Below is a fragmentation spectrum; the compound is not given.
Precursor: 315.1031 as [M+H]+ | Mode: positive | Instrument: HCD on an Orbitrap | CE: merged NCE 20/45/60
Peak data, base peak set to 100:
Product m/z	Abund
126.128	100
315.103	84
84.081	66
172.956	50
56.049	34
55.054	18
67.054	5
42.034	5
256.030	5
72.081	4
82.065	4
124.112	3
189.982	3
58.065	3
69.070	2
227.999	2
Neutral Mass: 314.0953
Fragments: 256.030 C12H12Cl2NO+; 172.956 C7H3Cl2O+; 126.128 C8H16N+; 84.081 C5H10N+; 67.054 C5H7+; 56.049 C3H6N+; 55.054 C4H7+; 42.034 C2H4N+
Diagnostic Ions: 84.081 = tetrahydropyridinium (piperidine type)
Formula: C15H20Cl2N2O
Rdbe: 6
Groups: amide; tertiary amine; benzene ring; piperidine; aryl chloride
Smiles: C1CN(C(C)C)CCC1NC(=O)c1c(Cl)cccc1Cl
